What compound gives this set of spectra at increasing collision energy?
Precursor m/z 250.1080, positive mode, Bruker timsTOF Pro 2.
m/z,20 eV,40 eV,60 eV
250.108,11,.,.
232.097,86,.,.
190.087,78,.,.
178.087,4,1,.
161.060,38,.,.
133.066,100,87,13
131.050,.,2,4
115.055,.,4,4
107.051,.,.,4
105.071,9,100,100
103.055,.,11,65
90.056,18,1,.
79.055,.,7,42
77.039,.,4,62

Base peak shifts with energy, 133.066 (C9H9O+) first, then 105.071 (C8H9+) at the top of the ramp.
{"adduct": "[M+H]+", "fragments": "232.097 C13H14NO3+; 190.087 C11H12NO2+; 161.060 C10H9O2+; 133.066 C9H9O+; 105.071 C8H9+; 103.055 C8H7+; 90.056 C3H8NO2+; 79.055 C6H7+", "formula": "C13H15NO4", "smiles": "O=C(O)CCNC(=O)C1COc2ccccc2C1"}
